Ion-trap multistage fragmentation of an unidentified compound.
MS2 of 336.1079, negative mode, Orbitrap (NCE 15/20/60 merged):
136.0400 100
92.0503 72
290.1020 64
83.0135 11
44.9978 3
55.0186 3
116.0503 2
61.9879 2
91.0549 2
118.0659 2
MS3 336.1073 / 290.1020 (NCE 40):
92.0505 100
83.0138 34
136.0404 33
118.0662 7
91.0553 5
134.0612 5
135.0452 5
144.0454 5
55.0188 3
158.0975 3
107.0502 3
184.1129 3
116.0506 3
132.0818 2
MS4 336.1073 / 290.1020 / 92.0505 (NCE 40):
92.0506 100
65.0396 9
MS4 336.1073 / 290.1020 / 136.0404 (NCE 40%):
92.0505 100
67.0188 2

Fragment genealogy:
C16H18NO7-, minus CH2O2 gives C15H16NO5-, minus C9H10O5 gives C6H6N-
C16H18NO7-, minus CH2O2 gives C15H16NO5-, minus C8H10O3 gives C7H6NO2-
1. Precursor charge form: [M+HCOO]-
2. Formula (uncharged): C15H17NO5
3. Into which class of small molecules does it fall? Benzoic acids and derivatives
4. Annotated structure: CC=CC(O)C1OC(=O)CC1Nc1ccc(C(=O)O)cc1
5. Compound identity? 4-[[(2R,3R)-2-[(E,1R)-1-hydroxybut-2-enyl]-5-oxooxolan-3-yl]amino]benzoic acid
